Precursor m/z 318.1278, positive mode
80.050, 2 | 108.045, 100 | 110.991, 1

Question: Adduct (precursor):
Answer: [M+H]+
Question: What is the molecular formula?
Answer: C16H19N3O2S
Question: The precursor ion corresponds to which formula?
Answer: C16H20N3O2S+
Question: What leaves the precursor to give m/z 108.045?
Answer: C10H14N2OS
Question: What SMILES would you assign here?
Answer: Cn1ccc(C(=O)N2CCC(NC(=O)c3ccsc3)CC2)c1
Question: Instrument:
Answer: Bruker timsTOF Pro 2
Question: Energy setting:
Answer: 40 eV
Question: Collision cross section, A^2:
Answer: 178.4
